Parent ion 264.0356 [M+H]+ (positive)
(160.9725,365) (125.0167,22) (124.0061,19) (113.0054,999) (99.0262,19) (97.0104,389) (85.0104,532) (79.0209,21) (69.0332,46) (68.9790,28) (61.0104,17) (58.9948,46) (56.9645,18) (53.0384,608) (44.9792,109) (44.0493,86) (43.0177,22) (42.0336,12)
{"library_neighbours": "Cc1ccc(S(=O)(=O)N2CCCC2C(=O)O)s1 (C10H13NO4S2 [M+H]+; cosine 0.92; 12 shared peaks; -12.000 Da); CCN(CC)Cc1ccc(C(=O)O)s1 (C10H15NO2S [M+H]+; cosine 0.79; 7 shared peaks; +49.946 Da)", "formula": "C9H13NO4S2", "fragments": "160.9725 C5H5O2S2+, 97.0104 C5H5S+, 85.0104 C4H5S+, 69.0332 C4H5O+, 44.0493 C2H6N+", "groups": "carboxylic acid, sulfonamide, thiophene", "smiles": "Cc1ccc(S(=O)(=O)N(C)CCC(=O)O)s1", "instrument": "Orbitrap ID-X", "collision_energy": "60% (normalized)"}
